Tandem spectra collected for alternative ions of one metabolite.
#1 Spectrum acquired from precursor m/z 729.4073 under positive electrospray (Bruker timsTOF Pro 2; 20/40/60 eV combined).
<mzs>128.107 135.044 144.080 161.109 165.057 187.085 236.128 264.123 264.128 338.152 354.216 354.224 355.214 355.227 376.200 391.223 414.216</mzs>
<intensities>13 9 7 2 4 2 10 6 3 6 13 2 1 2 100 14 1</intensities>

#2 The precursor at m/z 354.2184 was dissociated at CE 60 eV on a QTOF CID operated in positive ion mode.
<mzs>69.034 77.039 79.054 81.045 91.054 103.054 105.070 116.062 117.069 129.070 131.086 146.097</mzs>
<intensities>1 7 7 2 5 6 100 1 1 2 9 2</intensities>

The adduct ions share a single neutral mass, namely 353.2090 from 729.4073 as [2M+Na]+, 353.2111 from 354.2184 as [M+H]+.
Deduce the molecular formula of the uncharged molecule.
C21H27N3O2
Assign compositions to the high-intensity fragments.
from the [2M+Na]+ precursor, 376.200 C21H27N3NaO2+; 144.080 C10H10N+; 135.044 C8H7O2+; 128.107 C7H14NO+
Resolved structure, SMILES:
CC(C)n1cc(C2OCCC2C(=O)N2CCCc3ccccc3C2)cn1
